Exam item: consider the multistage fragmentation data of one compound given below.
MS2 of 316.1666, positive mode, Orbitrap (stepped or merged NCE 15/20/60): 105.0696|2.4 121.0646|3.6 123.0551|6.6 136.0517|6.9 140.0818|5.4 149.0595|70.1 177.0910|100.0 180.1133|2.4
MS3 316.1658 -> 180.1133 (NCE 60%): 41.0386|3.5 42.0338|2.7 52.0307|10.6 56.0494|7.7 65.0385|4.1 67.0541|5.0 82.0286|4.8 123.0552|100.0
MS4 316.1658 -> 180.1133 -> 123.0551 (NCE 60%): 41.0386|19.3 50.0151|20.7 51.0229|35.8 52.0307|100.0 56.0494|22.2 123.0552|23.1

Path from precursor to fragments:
C17H22N3O3+ -(C8H8O2)-> C9H14N3O+ -(C3H7N)-> C6H7N2O+
ADDUCT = [M+H]+
FORMULA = C17H21N3O3
SMILES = c1cc(C(CC)NC(=O)c2cnn(C)c2C)cc2c1OCCO2
